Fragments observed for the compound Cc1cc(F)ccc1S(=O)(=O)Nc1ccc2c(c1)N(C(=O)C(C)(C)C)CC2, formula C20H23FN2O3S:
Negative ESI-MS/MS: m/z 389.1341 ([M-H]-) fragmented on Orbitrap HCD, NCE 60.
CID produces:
136.0396 39
154.9963 166
173.0068 136
216.1257 46
217.1335 77
239.0978 41
240.1057 98
277.0566 143
292.0439 43
303.0596 999
304.0674 220
389.1331 169
